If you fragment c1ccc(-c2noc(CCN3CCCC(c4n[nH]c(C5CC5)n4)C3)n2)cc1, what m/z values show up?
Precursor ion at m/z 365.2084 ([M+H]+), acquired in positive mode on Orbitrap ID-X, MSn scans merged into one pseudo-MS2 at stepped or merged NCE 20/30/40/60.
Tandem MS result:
Ion m/z | I(rel) | annotation
42.034 | 2 | C2H4N+
53.039 | 2 | C4H5+
54.034 | 4 | C3H4N+
68.049 | 10 | C4H6N+
70.065 | 6 | C4H8N+
82.065 | 4 | C5H8N+
95.060 | 3 | 
96.044 | 3 | 
96.081 | 7 | C6H10N+
126.066 | 2 | C5H8N3O+
136.087 | 23 | C7H10N3+
162.103 | 37 | C9H12N3+
177.114 | 4 | C9H13N4+
205.145 | 100 | C11H17N4+
365.208 | 4 | C20H25N6O+
